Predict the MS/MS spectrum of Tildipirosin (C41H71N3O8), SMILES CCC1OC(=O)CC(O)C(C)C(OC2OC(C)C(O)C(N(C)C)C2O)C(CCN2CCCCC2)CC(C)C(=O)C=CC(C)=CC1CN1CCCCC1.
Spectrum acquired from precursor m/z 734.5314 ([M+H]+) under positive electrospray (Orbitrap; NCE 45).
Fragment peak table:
>30%: 98.0962 [C6H12N+]
5-30%: 174.1127 [C8H16NO3+]; 88.0754 [C4H10NO+]
<5%: 156.1020 [C8H14NO2+]; 132.1018 [C6H14NO2+]; 116.0704 [C5H10NO2+]; 70.0649 [C4H8N+]
